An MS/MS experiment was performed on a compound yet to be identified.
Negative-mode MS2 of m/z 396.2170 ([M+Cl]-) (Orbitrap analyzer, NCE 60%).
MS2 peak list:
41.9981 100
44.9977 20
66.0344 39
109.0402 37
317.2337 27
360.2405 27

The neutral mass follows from [M+Cl]- as 396.2170 - 34.9694 = 361.2476 Da.
With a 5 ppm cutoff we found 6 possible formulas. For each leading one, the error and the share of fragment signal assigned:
C19H31N5O2 -0.5 ppm, 100%
C19H39NOS2 +0.8 ppm, 62%
C14H32ClN9 +1.9 ppm, 26%
C18H35NO6 +3.2 ppm, 70%
C16H32FN5O3 -3.7 ppm, 85%
The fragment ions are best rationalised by C19H31N5O2 (delta -0.5 ppm, RDBE 7).
Reading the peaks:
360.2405 C19H30N5O2-, loss of hydrogen chloride (ClH)
317.2337 C18H29N4O-, loss of CH2ClNO
109.0402 C5H5N2O-, loss of C14H26ClN3O
66.0344 C4H4N-, loss of C15H27ClN4O2
41.9981 CNO-, loss of C18H31ClN4O; cyanate
Fragment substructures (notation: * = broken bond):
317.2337 *c1ccc(C(=O)NCCC2CCN(C3CCN(C)CC3)CC2)[nH]1
109.0402 *c1ccc(C(N)=O)[nH]1
66.0344 *c1ccc(*)[nH]1
Verdict: CN1CCC(N2CCC(CCNC(=O)c3ccc(C(N)=O)[nH]3)CC2)CC1 (formula C19H31N5O2).
